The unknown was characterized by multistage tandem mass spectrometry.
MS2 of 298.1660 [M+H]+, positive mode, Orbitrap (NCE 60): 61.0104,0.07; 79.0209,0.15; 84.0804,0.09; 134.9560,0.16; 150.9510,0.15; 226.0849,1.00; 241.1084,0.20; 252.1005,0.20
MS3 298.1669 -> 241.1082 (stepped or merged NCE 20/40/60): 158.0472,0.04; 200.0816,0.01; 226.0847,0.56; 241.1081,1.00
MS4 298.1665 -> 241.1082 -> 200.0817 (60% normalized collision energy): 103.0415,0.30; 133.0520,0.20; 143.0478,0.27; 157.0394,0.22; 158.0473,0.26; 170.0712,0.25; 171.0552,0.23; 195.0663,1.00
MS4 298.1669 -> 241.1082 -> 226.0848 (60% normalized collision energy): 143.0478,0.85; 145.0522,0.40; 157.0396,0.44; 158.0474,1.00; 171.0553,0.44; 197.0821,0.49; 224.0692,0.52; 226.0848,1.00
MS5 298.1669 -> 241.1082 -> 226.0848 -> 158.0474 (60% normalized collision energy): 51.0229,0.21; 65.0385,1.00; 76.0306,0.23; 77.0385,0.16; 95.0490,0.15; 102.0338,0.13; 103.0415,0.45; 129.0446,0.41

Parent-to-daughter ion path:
C16H20N5O+ -(C3H7N)-> C13H13N4O+ -(C2H3N)-> C11H10N3O+
C16H20N5O+ -(C3H7N)-> C13H13N4O+ -(CH3)-> C12H10N4O+
FORMULA	C16H19N5O
CLASS	Amines
SMILES	CN1CCN(c2cc3c(nn2)Oc2ccccc2N3C)CC1
NAME	Pipofezine
